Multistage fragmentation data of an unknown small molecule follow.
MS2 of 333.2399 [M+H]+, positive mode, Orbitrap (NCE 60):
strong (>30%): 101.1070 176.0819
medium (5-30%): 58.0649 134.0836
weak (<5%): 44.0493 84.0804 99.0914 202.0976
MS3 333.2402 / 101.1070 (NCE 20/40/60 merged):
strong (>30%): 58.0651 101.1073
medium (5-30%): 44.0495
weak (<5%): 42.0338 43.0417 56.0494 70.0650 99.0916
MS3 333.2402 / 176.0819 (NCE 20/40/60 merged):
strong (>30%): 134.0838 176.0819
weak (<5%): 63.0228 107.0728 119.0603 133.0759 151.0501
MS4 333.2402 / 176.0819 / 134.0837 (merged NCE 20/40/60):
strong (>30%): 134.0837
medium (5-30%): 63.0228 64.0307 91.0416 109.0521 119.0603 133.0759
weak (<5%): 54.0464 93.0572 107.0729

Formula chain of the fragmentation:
C17H29N6O+, minus C12H16N4O gives C5H13N2+
C17H29N6O+, minus C8H19N3 gives C9H10N3O+, minus CNO gives C8H10N2+
FORMULA: C17H28N6O
SMILES: N1(c2cc(CNC(=O)N3CCN(C)CC3)ccn2)CCN(C)CC1
